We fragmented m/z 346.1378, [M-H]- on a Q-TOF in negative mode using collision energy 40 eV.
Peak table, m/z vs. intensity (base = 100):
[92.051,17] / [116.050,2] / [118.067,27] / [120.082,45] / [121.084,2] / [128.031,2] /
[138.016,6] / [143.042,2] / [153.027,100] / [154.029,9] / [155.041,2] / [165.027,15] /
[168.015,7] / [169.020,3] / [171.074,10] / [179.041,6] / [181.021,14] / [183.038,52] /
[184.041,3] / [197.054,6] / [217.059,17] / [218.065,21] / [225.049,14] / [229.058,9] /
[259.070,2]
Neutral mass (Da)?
347.1445
What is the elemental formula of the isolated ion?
C18H18F2N3O2-
What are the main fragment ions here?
225.049 C10H7F2N2O2-, 183.038 C8H5F2N2O-, 165.027 C8H3F2N2-, 153.027 C7H3F2N2-, 120.082 C8H10N-
Which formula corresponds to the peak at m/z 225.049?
C10H7F2N2O2-
m/z 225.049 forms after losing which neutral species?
C8H11N
Which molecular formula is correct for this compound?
C18H19F2N3O2
Sum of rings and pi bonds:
10
Moieties:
amide; aniline nitrogen; benzene ring; aryl fluoride
Propose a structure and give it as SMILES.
CCN(C(=O)CNc1cc(F)c(F)cc1NC(C)=O)c1ccccc1
